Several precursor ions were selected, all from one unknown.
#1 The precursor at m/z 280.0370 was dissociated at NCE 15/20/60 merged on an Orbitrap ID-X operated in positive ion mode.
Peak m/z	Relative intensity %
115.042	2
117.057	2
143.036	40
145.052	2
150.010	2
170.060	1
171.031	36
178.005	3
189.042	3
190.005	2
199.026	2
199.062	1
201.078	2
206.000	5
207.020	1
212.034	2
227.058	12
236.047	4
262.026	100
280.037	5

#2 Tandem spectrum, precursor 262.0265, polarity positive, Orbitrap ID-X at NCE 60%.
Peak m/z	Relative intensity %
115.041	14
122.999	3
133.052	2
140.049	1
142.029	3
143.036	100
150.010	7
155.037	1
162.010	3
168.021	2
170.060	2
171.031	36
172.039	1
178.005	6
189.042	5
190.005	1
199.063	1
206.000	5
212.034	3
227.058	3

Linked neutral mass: 279.0297 from 280.0370 as [M+H]+; 279.0298 from 262.0265 as [M+H-H2O]+
Which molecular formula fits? C13H10ClNO4. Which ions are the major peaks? from the [M+H]+ precursor, 262.026 C13H9ClNO3+, 236.047 C12H11ClNO2+, 227.058 C13H9NO3+, 206.000 C10H5ClNO2+, 171.031 C10H5NO2+. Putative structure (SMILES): O=C(O)c1c[nH]cc1-c1cc(Cl)c2c(c1)OCCO2.
